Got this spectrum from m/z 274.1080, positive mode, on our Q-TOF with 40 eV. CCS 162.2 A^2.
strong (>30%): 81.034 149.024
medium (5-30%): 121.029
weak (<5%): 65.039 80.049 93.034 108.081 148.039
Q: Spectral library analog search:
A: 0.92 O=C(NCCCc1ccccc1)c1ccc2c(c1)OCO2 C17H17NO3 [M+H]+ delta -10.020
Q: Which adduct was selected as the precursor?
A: [M+H]+
Q: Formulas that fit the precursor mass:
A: C15H15NO4 (+2.3 ppm), C13H20FNS2 (-5.1 ppm), C9H16N5O3P (+6.0 ppm), C8H12FN7O3 (+7.9 ppm); 24 CHNOPSFCl formulas within 10 ppm
Q: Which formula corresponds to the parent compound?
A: C15H15NO4
Q: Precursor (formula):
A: C15H16NO4+
Q: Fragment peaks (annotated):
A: 149.024 C8H5O3+; 148.039 C8H6NO2+; 121.029 C7H5O2+; 81.034 C5H5O+
Q: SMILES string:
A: CCN(Cc1ccoc1)C(=O)c1cccc(C(=O)O)c1
